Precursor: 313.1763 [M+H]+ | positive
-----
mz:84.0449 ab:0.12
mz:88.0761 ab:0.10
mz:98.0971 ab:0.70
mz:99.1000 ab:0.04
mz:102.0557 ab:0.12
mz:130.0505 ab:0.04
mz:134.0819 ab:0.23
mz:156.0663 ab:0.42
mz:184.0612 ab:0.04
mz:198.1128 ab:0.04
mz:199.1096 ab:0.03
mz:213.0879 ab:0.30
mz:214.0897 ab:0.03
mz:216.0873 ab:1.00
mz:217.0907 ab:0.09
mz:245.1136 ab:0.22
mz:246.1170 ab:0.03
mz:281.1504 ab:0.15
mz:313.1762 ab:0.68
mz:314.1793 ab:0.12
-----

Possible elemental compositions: C15H24N2O5 (+1.6 ppm), C14H27F2O3P (+7.8 ppm), C13H23F3N2O3 (+9.4 ppm); 28 CHNOPSFCl formulas within 10 ppm
Give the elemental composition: C15H24N2O5
What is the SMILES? COCCN(CC(=O)O)C(=O)C1CC(=O)N(C2CCCC2)C1
Instrument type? Bruker timsTOF Pro 2
Which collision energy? stepped 20/40/60 eV
Collision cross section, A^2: 171.9
